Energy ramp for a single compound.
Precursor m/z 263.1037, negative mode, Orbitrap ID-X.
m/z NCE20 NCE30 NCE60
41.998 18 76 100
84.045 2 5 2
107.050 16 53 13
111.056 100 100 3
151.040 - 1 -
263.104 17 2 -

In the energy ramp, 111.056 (C5H7N2O-) starts as the base peak and 41.998 (CNO-) ends as it.
- How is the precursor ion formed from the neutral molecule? [M-H]-
- State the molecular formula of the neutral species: C13H16N2O4
- Suggested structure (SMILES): O=C(O)C1CCCN(C(=O)OCc2ccccc2)N1
